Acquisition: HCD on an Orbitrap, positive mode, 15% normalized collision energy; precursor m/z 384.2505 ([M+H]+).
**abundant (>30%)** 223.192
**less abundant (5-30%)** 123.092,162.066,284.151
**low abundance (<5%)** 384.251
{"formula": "C20H29N7O", "precursor_ion": "C20H30N7O+", "fragments": "223.192 C12H23N4+; 162.066 C8H8N3O+; 123.092 C7H11N2+", "smiles": "c1cc(C2CC2)nnc1NC(=O)N1CCCN(Cc2cnn(CCC)c2)CC1"}
